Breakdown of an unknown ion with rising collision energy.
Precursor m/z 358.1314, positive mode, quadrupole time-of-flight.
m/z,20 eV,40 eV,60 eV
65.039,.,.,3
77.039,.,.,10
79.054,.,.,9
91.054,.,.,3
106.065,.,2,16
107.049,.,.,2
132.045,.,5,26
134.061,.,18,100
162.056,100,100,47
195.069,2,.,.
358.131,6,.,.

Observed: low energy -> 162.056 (C9H8NO2+) base peak; high energy -> 134.061 (C8H8NO+) base peak.
Adduct: [M+H]+
Fragments: 162.056 C9H8NO2+, 134.061 C8H8NO+, 132.045 C8H6NO+, 106.065 C7H8N+
Formula: C19H20ClN3O2
Smiles: O=C1COc2ccc(CN3CCN(c4ccc(Cl)cc4)CC3)cc2N1
Name: 6-{[4-(4-chlorophenyl)piperazin-1-yl]methyl}-3,4-dihydro-2H-1,4-benzoxazin-3-one
